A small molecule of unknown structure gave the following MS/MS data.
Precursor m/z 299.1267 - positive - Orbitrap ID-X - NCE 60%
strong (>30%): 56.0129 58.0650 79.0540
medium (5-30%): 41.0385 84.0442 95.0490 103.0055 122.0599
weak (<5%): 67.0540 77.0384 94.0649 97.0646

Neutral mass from [M+H]+: 299.1267 - 1.0073 = 298.1194 Da.
Accurate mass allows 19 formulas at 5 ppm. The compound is C13H19ClN4O2 (-0.8 ppm, 6 rings plus double bonds).
How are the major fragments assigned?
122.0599 C7H8NO+, loss of C6H12ClN3O
103.0055 C3H4ClN2+, loss of C10H16N2O2
97.0646 C6H9O+, loss of C7H11ClN4O
95.0490 C6H7O+, loss of C7H13ClN4O
84.0442 C4H6NO+, loss of C9H14ClN3O
79.0540 C6H7+, loss of C7H13ClN4O2
58.0650 C3H8N+, loss of C10H12ClN3O2
56.0129 C2H2NO+, loss of C11H18ClN3O
41.0385 C3H5+, loss of C10H15ClN4O2
Fragments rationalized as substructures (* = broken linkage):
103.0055 *n1cc(Cl)cn1
97.0646 *CC1CC(*)C(O)C1
95.0490 *CC1CC(*)C(O)C1
84.0442 *C(=O)N1CCC1
Compound: OC1CC(Cn2cc(Cl)cn2)CC1NC(=O)N1CCC1; Formula: C13H19ClN4O2
